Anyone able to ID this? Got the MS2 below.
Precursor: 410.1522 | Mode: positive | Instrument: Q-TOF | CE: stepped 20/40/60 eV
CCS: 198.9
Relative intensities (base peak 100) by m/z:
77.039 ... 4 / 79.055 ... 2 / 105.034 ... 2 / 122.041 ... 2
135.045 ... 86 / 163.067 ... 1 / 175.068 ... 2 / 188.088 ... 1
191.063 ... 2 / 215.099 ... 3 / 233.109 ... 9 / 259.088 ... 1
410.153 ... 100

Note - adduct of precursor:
[M+H]+
Looking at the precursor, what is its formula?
C22H21FN3O4+
Which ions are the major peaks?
233.109 C13H14FN2O+, 215.099 C13H12FN2+
Neutral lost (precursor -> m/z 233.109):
C9H7NO3
Assigned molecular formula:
C22H20FN3O4
Which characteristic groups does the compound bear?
amide, benzene ring, pyrazole, aryl fluoride
Record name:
(2S,3S)-N-[(1,3-dioxaindan-5-yl)methyl]-2-[1-(2-fluorophenyl)-1H-pyrazol-4-yl]oxolane-3-carboxamide
What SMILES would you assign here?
O=C(NCc1ccc2c(c1)OCO2)C1CCOC1c1cnn(-c2ccccc2F)c1
